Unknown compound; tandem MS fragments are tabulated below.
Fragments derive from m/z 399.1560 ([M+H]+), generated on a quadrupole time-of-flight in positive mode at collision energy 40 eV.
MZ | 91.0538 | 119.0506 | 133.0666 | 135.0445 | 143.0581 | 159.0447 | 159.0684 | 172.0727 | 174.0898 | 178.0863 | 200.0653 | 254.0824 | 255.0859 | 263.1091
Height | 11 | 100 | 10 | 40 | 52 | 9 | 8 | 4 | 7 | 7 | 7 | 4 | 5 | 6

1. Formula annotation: C21H22N2O6
2. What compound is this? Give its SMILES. c1(C(N)=O)ccccc1OCc1cccc(C(=O)N2CCOC(CC(=O)O)C2)c1
